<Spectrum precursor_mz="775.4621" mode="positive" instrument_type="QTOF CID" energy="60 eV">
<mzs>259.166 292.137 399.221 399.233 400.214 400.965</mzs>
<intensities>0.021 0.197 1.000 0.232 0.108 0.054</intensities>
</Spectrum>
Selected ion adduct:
[2M+Na]+
Formula:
C21H32N2O4
Index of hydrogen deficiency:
7
Groups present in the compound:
amide, methoxy, tertiary amine, benzene ring, morpholine
Enter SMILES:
c1(OC)cc(C(C)NC(=O)CN2CCOC3(CCCC3)C2)c(C)cc1OC
